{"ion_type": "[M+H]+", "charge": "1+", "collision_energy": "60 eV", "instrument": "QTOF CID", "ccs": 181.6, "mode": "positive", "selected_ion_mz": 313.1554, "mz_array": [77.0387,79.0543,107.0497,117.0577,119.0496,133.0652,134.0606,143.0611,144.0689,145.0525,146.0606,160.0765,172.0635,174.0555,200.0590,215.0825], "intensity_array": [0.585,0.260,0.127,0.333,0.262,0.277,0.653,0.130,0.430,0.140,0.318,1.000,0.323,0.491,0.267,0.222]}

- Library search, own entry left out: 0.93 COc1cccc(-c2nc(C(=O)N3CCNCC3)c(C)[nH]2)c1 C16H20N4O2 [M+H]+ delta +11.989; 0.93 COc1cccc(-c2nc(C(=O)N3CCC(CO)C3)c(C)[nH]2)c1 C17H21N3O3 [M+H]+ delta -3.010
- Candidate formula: C18H20N2O3
- What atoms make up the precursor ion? C18H21N2O3+
- Main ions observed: 215.0825 C12H11N2O2+; 200.0590 C11H8N2O2+; 174.0555 C10H8NO2+; 172.0635 C10H8N2O+; 144.0689 C9H8N2+; 143.0611 C9H7N2+; 79.0543 C6H7+; 77.0387 C6H5+
- Notes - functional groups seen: ester; methoxy; benzene ring; imidazole
- Write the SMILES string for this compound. COc1cccc(-c2nc(C(=O)OC3(C4CC4)CC3)c(C)[nH]2)c1
